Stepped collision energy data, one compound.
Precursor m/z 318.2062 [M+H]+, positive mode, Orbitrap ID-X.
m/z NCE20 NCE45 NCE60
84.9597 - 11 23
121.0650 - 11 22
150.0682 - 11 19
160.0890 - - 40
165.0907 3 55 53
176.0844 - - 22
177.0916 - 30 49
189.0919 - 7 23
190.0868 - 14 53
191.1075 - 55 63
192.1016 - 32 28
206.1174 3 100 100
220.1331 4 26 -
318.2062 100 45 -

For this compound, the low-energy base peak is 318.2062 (C19H28NO3+) and the high-energy base peak is 206.1174 (C12H16NO2+).
1. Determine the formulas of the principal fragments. 220.1331 C13H18NO2+, 206.1174 C12H16NO2+, 192.1016 C11H14NO2+, 191.1075 C12H15O2+, 190.0868 C11H12NO2+, 189.0919 C12H13O2+, 177.0916 C11H13O2+, 176.0844 C11H12O2+
2. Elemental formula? C19H27NO3
3. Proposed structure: COc1cc2c(cc1OC)C1C(CC(C)C)C(=O)CCN1CC2
